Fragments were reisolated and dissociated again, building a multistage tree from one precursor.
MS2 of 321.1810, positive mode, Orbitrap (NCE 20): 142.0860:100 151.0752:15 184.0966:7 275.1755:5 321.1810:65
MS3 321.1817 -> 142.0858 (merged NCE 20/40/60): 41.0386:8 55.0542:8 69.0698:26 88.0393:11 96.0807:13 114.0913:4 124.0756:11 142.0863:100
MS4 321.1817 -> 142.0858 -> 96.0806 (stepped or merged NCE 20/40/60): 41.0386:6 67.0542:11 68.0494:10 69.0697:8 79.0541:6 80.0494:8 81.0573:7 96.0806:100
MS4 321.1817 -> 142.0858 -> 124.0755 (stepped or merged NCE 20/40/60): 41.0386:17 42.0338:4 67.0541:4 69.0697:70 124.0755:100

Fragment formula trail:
C17H25N2O4+ -(C10H13NO2)-> C7H12NO2+ -(CH2O2)-> C6H10N+
C17H25N2O4+ -(C10H13NO2)-> C7H12NO2+ -(H2O)-> C7H10NO+
ADDUCT: [M+H]+
FORMULA: C17H24N2O4
SMILES: N(C(=O)CC(C(=O)O)N1CCCCC1)c1ccc(OCC)cc1
